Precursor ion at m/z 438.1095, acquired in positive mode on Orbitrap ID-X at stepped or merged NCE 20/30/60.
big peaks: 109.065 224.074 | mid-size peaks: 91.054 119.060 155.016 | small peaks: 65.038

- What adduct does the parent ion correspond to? [M+H]+
- Loss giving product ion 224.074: C9H5F3N2O
- Empirical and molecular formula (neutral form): C20H18F3N3O3S
- Inferred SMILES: Cc1cccc(S(=O)(=O)N2CCCC2c2nc(-c3cccc(C(F)(F)F)c3)no2)c1
- Name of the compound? 5-[1-(3-METHYLBENZENESULFONYL)PYRROLIDIN-2-YL]-3-[3-(TRIFLUOROMETHYL)PHENYL]-1,2,4-OXADIAZOLE
